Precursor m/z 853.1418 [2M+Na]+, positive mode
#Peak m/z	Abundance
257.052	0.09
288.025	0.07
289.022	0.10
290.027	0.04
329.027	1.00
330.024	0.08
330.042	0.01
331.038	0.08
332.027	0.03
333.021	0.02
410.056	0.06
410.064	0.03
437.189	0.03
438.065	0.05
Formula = C18H17N5O3S2
Rdbe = 13
Instrument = Bruker timsTOF Pro 2
Collision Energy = 60 eV
Ccs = 269.9
